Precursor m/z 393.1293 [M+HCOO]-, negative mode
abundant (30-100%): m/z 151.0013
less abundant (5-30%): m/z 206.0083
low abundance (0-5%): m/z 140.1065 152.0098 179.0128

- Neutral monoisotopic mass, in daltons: 348.1308
- Molecular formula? C18H21FN2O2S
- Connectivity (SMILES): C1CC2C(C)C(O)CC1N2C(=O)NCc1cc2cc(F)ccc2s1
- Which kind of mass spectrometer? Bruker timsTOF Pro 2
- Energy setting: 40 eV
- Collision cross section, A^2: 206.6
